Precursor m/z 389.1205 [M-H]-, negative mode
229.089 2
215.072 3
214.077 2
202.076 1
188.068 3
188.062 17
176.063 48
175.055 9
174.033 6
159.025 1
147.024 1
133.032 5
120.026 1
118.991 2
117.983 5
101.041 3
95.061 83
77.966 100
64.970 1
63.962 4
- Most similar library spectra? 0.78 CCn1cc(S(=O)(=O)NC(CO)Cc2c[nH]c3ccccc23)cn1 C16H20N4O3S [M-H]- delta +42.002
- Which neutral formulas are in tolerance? C17H19FN6O2S (+0.9 ppm), C16H23FN2O6S (+4.3 ppm), C13H19FN6O7 (-5.5 ppm), C15H22F4O7 (-6.1 ppm), C12H26N2O10S (-7.8 ppm); 150 CHNOPSFCl formulas within 10 ppm
- Molecular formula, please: C17H19FN6O2S
- Key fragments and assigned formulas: 174.033 C5H8N3O2S-; 95.061 C5H7N2-; 77.966 NO2S-; 63.962 O2S-
- Write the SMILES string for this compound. CCn1cc(S(=O)(=O)NC2CCc3nnc(-c4ccc(F)cc4)n3C2)cn1
- Instrument: Bruker timsTOF Pro 2
- Which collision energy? 60 eV
- CCS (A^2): 190.1
